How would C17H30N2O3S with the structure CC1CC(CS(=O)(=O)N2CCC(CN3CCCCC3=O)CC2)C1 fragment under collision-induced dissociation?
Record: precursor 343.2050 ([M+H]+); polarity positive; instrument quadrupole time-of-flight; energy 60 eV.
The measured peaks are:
191.1183:5 180.1388:3[C11H18NO+] 112.0763:10[C6H10NO+] 100.0762:6[C5H10NO+] 98.0968:100[C6H12N+] 96.0816:4[C6H10N+] 93.0577:5[C6H7N+] 84.0814:21[C5H10N+] 81.0701:2[C6H9+] 79.0550:2[C6H7+] 69.0705:2[C5H9+]
